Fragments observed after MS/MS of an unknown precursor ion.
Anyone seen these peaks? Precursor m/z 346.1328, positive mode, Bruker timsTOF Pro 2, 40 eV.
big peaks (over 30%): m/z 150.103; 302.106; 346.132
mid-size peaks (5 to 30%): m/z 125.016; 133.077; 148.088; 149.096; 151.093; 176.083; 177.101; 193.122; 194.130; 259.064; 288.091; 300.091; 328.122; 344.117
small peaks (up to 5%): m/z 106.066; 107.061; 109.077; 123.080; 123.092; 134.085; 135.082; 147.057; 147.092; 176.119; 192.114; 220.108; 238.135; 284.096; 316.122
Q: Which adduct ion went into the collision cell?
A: [M+H]+
Q: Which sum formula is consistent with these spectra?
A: C18H20ClN3O2
Q: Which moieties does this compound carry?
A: amide, aniline nitrogen, benzene ring, pyridine, morpholine, aryl chloride
Q: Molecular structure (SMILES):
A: Cc1nc(N2CCOCC2)ccc1NC(=O)Cc1ccccc1Cl
